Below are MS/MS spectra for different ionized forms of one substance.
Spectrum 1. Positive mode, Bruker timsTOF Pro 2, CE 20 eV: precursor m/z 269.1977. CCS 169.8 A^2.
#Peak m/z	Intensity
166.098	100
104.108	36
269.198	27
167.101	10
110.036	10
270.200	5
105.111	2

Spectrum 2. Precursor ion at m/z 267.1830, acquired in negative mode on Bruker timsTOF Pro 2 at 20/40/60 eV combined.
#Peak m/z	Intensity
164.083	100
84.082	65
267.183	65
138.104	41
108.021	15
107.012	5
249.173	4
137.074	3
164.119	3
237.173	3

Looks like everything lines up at 268.1904 from 269.1977 as [M+H]+, 268.1903 from 267.1830 as [M-H]- neutral.
Q: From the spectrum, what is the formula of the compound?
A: C13H24N4O2
Q: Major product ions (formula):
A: from the [M+H]+ precursor, 166.098 C8H12N3O+, 110.036 C4H4N3O+, 104.108 C5H14NO+
Q: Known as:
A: 3-(2-hydroxyethyl)-1-[1-(2-methylpropyl)-1H-pyrazol-4-yl]-3-(propan-2-yl)urea
Q: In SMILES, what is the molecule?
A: CC(C)Cn1cc(NC(=O)N(CCO)C(C)C)cn1
